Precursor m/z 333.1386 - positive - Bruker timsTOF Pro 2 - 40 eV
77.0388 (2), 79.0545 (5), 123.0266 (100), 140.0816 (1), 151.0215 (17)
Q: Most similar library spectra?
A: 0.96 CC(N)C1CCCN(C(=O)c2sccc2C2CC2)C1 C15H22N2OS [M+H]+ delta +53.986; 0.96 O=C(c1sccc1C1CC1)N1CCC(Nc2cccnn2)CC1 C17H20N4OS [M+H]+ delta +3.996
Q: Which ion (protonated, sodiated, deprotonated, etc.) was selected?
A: [M+H]+
Q: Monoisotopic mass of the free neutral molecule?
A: 332.1307
Q: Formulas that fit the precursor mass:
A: C16H26ClO3P (+1.5 ppm), C16H20N4O2S (+1.9 ppm), C18H18F2N2O2 (-7.0 ppm), C9H21FN4O8 (-9.1 ppm); 65 CHNOPSFCl formulas within 10 ppm
Q: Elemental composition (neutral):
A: C16H20N4O2S
Q: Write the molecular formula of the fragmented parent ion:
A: C16H21N4O2S+
Q: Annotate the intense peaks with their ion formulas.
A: 151.0215 C8H7OS+, 123.0266 C7H7S+
Q: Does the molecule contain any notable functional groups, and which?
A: amide, morpholine, thiophene
Q: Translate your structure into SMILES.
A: N1(C(=O)c2sccc2C2CC2)CCOC(c2nc(CC)n[nH]2)C1
